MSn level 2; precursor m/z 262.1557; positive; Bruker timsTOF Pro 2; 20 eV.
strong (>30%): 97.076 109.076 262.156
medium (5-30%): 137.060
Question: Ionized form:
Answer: [M+H]+
Question: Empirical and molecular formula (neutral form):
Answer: C14H19N3O2
Question: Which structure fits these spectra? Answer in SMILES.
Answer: c1(C(=O)NCc2cnn(C)c2C)occc1C(C)C
